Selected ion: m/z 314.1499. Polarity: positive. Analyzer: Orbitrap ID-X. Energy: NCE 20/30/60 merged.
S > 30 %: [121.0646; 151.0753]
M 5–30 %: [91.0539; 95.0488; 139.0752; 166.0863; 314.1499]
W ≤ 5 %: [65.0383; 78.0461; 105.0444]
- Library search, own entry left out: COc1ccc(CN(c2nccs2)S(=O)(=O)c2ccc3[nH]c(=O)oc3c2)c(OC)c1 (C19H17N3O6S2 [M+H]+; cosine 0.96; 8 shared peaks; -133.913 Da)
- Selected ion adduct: [M+H]+
- Determine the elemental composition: C17H19N3O3
- Diagnostic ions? 121.0646 = methoxybenzyl, 91.0539 = benzyl/tropylium
- Can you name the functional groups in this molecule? amide; methoxy; benzene ring; pyrimidine
- Annotated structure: COc1ccc(CNC(=O)c2cc(C3CC3)ncn2)c(OC)c1
